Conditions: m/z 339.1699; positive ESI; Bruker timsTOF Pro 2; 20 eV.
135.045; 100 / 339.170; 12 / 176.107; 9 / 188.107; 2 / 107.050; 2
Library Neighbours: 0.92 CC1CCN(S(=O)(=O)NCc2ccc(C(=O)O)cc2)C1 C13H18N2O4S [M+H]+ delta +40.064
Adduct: [M+H]+
Formula: C20H22N2O3
Fragments: 176.107 C11H14NO+; 135.045 C8H7O2+
Smiles: Cc1c(O)cccc1C(=O)NCC1CC(=O)N(C)C1c1ccccc1
Name: 3-hydroxy-2-methyl-N-[(1-methyl-5-oxo-2-phenylpyrrolidin-3-yl)methyl]benzamide
